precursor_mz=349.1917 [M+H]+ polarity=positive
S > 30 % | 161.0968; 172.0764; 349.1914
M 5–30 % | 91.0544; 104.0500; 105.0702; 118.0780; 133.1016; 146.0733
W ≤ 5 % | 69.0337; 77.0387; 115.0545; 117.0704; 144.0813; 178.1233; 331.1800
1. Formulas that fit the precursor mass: C16H30Cl2N4 (-0.9 ppm), C22H24N2O2 (+1.9 ppm), C17H25ClN6 (+4.3 ppm), C20H23F3N2 (+8.9 ppm), C12H28N8S2 (-9.8 ppm); 41 CHNOPSFCl formulas within 10 ppm
2. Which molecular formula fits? C22H24N2O2
3. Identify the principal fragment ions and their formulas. 172.0764 C11H10NO+, 161.0968 C11H13O+, 146.0733 C10H10O+
4. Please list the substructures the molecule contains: amide, benzene ring
5. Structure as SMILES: CC(C)(C)c1ccc(C(=O)NCCc2coc(-c3ccccc3)n2)cc1
6. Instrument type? Bruker timsTOF Pro 2
7. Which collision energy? 20/40/60 eV combined
8. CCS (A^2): 193.4
